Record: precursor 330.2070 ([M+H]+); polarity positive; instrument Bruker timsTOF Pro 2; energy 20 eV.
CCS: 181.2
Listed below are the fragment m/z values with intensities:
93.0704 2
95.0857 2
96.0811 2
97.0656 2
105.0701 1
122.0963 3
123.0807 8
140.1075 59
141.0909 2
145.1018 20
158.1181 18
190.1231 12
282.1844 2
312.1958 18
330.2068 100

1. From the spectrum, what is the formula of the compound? C20H27NO3
2. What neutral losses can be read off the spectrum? H2O (water) to 312.1958
3. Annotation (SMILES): C1(NC(=O)Cc2ccc3c(c2)CCCC3)CC(O)C12CCOCC2
4. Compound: N-[(1R,3R)-3-hydroxy-7-oxaspiro[3.5]nonan-1-yl]-2-(5,6,7,8-tetrahydronaphthalen-2-yl)acetamide
